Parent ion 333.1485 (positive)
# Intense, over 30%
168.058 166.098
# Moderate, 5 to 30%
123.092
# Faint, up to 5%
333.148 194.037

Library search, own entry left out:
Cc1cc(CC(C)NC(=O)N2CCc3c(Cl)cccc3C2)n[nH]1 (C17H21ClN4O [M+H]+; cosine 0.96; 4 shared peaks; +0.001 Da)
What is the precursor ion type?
[M+H]+
exact_mass_neutral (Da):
332.1404
Elemental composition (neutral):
C17H21ClN4O
Interpreted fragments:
168.058 C9H11ClN+; 166.098 C8H12N3O+; 123.092 C7H11N2+
Fragment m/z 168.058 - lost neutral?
C8H11N3O
Detected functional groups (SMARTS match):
urea, benzene ring, pyrazole, aryl chloride
Tentative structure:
Cc1cc(CC(C)NC(=O)N2CCc3ccc(Cl)cc3C2)n[nH]1
Which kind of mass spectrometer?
Bruker timsTOF Pro 2
Energy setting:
20 eV
Collision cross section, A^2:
184.5
